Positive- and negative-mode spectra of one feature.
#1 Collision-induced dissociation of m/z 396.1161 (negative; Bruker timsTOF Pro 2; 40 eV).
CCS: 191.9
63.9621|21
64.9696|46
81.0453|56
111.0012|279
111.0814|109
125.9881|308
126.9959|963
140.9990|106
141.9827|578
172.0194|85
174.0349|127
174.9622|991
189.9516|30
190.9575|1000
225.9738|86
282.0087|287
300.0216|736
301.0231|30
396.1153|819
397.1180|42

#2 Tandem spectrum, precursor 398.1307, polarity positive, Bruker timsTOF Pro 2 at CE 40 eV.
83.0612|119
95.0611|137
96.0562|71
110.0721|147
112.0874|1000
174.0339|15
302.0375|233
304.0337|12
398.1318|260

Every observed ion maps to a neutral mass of 397.1234 from 396.1161 as [M-H]-; 397.1234 from 398.1307 as [M+H]+.
Question: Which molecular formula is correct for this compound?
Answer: C18H24ClN3O3S
Question: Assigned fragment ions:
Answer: from the [M+H]+ precursor, 112.0874 C5H10N3+, 110.0721 C5H8N3+, 96.0562 C4H6N3+, 95.0611 C5H7N2+, 83.0612 C4H7N2+
Question: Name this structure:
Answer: 5-chloro-2-(cyclohexylmethoxy)-N-[(1-methyl-1H-imidazol-5-yl)methyl]benzene-1-sulfonamide
Question: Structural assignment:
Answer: Cn1cncc1CNS(=O)(=O)c1cc(Cl)ccc1OCC1CCCCC1
